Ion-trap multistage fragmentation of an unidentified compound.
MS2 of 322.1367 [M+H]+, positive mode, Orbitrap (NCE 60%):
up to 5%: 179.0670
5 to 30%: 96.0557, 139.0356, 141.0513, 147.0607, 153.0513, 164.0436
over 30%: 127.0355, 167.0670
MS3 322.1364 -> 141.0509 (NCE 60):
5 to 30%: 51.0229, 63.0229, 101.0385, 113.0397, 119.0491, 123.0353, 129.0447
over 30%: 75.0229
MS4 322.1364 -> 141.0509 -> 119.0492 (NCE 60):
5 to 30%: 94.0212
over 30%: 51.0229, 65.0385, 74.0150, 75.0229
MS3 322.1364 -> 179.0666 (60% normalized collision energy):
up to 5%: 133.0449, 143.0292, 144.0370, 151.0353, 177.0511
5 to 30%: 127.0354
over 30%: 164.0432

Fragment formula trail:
C16H18F2N3O2+ -(C8H11N3O2)-> C8H7F2+
C16H18F2N3O2+ -(C5H9N3O2)-> C11H9F2+
Which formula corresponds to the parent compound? C16H17F2N3O2
Report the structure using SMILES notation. Cn1cc(NC(=O)C2(c3ccc(F)cc3F)CCOCC2)cn1
